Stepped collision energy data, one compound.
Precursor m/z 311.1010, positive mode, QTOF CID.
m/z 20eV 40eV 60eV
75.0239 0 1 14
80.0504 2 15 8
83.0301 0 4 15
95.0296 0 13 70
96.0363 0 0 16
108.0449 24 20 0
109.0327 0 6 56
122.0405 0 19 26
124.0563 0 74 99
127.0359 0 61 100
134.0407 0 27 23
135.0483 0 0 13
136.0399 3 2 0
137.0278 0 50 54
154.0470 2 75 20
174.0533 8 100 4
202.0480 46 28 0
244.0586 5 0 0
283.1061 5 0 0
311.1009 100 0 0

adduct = [M+H]+
fragments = 202.0480 C9H7F3NO+, 174.0533 C8H7F3N+, 135.0483 C8H6FN+, 124.0563 C7H7FN+, 122.0405 C7H5FN+, 109.0327 C6H4FN+, 108.0449 C6H6NO+, 95.0296 C6H4F+
formula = C15H13F3N2O2
smiles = O=C(c1cc(C2CC2)no1)N(CC(F)F)c1ccc(F)cc1
